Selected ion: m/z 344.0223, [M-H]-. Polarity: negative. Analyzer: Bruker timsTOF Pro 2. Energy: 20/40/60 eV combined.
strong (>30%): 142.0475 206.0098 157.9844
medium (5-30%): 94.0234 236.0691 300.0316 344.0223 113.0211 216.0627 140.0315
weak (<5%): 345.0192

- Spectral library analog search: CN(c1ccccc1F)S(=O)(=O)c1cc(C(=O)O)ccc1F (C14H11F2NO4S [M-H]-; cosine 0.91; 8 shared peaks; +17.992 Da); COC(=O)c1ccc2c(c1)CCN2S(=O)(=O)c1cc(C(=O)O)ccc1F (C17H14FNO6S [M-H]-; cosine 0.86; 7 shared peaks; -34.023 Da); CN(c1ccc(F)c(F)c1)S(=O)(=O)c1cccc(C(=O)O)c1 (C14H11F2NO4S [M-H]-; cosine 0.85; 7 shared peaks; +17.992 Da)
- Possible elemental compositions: C14H10F3NO4S (+3.8 ppm), C12H8ClN9S (-4.7 ppm), C15H9FN3O4P (-5.5 ppm); 106 CHNOPSFCl formulas within 10 ppm
- Candidate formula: C14H10F3NO4S
- Note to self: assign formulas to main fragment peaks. 300.0316 C13H9F3NO2S-; 206.0098 C7H6F2NO2S-; 157.9844 C6H3FO2S-; 142.0475 C7H6F2N-; 140.0315 C7H4F2N-; 113.0211 C6H3F2-
- Give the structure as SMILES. CN(c1ccc(F)c(F)c1)S(=O)(=O)c1cc(C(=O)O)ccc1F
